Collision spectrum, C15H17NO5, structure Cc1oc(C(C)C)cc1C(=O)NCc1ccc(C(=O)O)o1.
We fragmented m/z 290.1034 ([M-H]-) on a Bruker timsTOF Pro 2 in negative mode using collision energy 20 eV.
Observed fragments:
> 30 %: 96.0454 [C5H6NO-]; 166.0876 [C9H12NO2-]; 175.0641 [C10H9NO2-]; 246.1131 [C14H16NO3-]
5–30 %: 203.0590 [C11H9NO3-]; 204.1031 [C12H14NO2-]
≤ 5 %: 123.0819 [C8H11O-]; 162.0557 [C9H8NO2-]
CCS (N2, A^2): 192.3
